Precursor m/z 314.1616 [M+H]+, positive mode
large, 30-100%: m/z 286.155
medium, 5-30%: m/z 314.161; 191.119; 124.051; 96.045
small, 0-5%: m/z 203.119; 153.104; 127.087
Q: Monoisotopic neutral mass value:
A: 313.1539
Q: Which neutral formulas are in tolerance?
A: C16H19N5O2 (+1.4 ppm), C12H24FNO7 (+2.1 ppm), C15H24ClN3O2 (-4.4 ppm), C12H27NO6S (-5.1 ppm), C15H23NO6 (+5.7 ppm); 26 CHNOPSFCl formulas within 10 ppm
Q: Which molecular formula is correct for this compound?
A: C16H19N5O2
Q: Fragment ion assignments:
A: 191.119 C11H15N2O+; 124.051 C5H6N3O+; 96.045 C5H6NO+
Q: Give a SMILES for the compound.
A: CN(C(=O)Cc1cnnn1C)C1CCN(c2ccccc2)C1=O
Q: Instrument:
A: Bruker timsTOF Pro 2
Q: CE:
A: 20 eV
Q: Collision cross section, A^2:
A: 176.9
